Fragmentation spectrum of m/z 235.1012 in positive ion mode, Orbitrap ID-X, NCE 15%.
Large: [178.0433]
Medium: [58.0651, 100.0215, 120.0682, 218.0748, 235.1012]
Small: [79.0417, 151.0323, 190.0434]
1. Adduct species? [M+H]+
2. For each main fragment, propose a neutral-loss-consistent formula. 218.0748 C11H12N3S+; 190.0434 C9H8N3S+; 178.0433 C8H8N3S+; 120.0682 C7H8N2+; 100.0215 C4H6NS+; 79.0417 C5H5N+; 58.0651 C3H8N+
3. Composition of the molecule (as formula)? C11H14N4S
4. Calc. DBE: 7
5. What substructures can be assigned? pyridine
6. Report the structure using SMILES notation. CC(=NNC(=S)N1CCC1)c1ccccn1
